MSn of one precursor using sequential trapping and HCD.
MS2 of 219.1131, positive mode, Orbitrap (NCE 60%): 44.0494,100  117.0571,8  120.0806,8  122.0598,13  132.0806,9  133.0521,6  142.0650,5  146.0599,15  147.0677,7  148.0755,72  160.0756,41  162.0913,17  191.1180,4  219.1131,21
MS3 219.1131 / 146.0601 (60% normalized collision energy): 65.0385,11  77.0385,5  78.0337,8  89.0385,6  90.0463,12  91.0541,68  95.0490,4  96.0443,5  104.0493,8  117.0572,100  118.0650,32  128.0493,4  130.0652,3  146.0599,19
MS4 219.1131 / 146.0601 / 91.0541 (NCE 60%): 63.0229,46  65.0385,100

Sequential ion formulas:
C12H15N2O2+, minus C3H7NO gives C9H8NO+, minus C2HNO gives C7H7+
Precursor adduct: [M+H]+
What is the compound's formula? C12H14N2O2
Compound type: Alkaloids and derivatives / Lupin alkaloids
In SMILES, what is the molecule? O=CN1CC2CC(C1)c1cccc(=O)n1C2
Which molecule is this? N-Formylcytisine
